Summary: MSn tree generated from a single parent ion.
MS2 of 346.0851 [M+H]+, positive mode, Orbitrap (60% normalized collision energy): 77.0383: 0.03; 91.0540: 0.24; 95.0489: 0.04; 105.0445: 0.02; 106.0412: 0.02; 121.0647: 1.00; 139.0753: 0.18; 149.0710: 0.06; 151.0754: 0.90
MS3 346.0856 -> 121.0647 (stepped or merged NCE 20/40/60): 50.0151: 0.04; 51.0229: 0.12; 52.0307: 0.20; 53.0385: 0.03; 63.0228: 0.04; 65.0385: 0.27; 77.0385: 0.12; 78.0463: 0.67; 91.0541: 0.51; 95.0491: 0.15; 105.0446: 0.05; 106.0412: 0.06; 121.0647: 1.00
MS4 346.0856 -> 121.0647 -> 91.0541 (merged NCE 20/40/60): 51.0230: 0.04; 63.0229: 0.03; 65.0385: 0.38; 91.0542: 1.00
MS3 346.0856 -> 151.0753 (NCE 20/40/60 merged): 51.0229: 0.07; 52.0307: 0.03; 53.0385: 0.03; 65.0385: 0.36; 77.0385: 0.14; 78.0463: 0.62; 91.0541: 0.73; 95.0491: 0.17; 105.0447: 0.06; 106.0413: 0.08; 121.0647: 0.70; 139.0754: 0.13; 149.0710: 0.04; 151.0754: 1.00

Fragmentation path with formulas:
C16H16N3O4S+ -(C8H7N3O3S)-> C8H9O+ -(CH2O)-> C7H7+
C16H16N3O4S+ -(C7H5N3O2S)-> C9H11O2+
Determine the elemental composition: C16H15N3O4S. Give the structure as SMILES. c1(NCc2ccc(OC)cc2OC)ncnc2c(C(=O)O)csc12.
